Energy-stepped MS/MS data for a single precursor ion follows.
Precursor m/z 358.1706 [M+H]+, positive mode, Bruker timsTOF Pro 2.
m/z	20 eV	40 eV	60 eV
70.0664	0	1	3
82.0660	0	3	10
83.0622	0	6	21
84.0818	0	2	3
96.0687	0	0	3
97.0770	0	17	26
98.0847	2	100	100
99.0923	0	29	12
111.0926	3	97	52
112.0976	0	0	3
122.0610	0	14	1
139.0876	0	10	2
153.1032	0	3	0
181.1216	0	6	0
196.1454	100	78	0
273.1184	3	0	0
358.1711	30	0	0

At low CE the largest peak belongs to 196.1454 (C10H18N3O+); by high CE, 98.0847 (C5H10N2+) is largest.
Fragments	196.1454 C10H18N3O+, 139.0876 C7H11N2O+, 122.0610 C7H8NO+, 111.0926 C6H11N2+, 99.0923 C5H11N2+, 98.0847 C5H10N2+, 97.0770 C5H9N2+, 83.0622 C4H7N2+
Formula	C18H23N5OS
Smiles	O=C(CN1CCN(Cc2nnc(-c3ccccc3)s2)CC1)NC1CC1
